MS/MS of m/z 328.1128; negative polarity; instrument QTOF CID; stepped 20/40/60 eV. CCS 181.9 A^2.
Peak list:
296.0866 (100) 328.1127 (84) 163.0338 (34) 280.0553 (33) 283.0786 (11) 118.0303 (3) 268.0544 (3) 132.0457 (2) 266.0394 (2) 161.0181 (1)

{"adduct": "[M-H]-", "formula": "C17H19N3O2S", "fragments": "296.0866 C16H14N3OS-; 280.0553 C15H10N3OS-; 163.0338 C8H7N2S-", "smiles": "COCC(Nc1ncnc2scc(C)c12)c1cccc(OC)c1"}
